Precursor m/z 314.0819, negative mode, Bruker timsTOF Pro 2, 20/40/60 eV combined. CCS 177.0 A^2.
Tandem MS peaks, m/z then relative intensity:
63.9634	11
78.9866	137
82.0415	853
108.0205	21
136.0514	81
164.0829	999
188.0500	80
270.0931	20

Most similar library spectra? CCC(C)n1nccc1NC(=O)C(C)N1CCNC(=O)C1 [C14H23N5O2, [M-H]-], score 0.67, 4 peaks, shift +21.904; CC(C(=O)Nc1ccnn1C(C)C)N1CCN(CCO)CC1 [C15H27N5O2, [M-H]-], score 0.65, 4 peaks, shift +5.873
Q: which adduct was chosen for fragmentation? [M-H]-
How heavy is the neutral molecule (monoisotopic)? 315.0889
Candidate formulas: C12H17N3O5S (+0.9 ppm), C13H13N7OS (-3.3 ppm), C10H14FN7O2S (-7.0 ppm), C12H14FN3O6 (+8.0 ppm), C12H18ClN5OS (-9.1 ppm); 56 CHNOPSFCl formulas within 10 ppm
Anyone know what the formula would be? C12H17N3O5S
Deduce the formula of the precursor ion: C12H16N3O5S-
Q: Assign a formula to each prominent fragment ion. 188.0500 C6H10N3O2S-, 164.0829 C8H10N3O-, 136.0514 C6H6N3O-, 82.0415 C3H4N3-, 78.9866 CH3O2S-
How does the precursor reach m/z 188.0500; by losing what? C6H6O3
Deduced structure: CS(=O)(=O)CCn1ccc(NC(=O)C2(C(=O)O)CCC2)n1
